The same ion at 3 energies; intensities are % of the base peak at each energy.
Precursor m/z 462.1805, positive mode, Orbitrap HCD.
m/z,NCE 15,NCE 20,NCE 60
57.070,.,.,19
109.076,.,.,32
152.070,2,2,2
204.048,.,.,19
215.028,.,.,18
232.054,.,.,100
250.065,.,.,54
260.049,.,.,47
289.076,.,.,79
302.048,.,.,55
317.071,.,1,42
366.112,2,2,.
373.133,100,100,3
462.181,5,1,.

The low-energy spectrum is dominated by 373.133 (C18H21N4O3S+), the high-energy spectrum by 232.054 (C11H10N3OS+).
adduct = [M+H]+
fragments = 373.133 C18H21N4O3S+; 317.071 C14H13N4O3S+; 289.076 C13H13N4O2S+; 232.054 C11H10N3OS+; 215.028 C11H7N2OS+; 109.076 C6H9N2+; 57.070 C4H9+
formula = C21H27N5O5S
smiles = O=c1c2c(C(=O)N3CC(O)CO3)c(Cc3c(C)n[nH]c3C)sc2n(CC(C)C)c(=O)n1C
name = AR-C155858
